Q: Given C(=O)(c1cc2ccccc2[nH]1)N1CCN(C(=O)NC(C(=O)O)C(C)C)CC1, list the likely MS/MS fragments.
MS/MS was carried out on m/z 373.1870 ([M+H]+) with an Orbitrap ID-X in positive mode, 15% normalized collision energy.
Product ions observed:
strong (>30%): 184.145 [C9H18N3O+] 212.140 [C10H18N3O2+] 230.129 [C13H16N3O+]
medium (5-30%): 87.092 [C4H11N2+] 144.045 [C9H6NO+] 327.182 [C18H23N4O2+] 355.177 [C19H23N4O3+] 373.188 [C19H25N4O4+]
weak (<5%): 72.081 [C4H10N+] 113.071 [C5H9N2O+] 228.135 [C10H18N3O3+] 256.108 [C14H14N3O2+]
